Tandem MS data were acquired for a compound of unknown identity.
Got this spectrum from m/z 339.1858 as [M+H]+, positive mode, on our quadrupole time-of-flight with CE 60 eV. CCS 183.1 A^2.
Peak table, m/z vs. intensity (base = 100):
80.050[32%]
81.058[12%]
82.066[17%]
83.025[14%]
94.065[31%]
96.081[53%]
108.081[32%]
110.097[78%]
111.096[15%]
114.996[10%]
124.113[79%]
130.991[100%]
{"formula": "C16H26N4O2S", "smiles": "CN1CCCC12CCN(S(=O)(=O)c1cnn(C3CCCC3)c1)C2"}
